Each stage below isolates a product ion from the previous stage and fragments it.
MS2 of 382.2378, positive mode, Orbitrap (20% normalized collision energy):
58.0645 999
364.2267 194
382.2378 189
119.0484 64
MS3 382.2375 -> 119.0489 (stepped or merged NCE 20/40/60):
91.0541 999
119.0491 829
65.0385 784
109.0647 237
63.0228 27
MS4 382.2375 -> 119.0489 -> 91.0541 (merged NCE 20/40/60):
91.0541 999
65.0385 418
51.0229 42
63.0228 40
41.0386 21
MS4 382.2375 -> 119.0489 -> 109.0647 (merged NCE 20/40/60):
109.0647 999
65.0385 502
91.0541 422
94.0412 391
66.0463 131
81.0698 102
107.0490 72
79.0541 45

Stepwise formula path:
C24H32NO3+ -(C16H25NO2)-> C8H7O+ -(CO)-> C7H7+
Q: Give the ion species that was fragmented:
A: [M+H]+
Q: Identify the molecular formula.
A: C24H31NO3
Q: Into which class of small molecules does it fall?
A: Phenylpropanoids and polyketides / Depsides and depsidones
Q: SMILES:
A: Cc1ccc(C(=O)Oc2ccc(C(CN(C)C)C3(O)CCCCC3)cc2)cc1
Q: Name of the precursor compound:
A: Ansofaxine
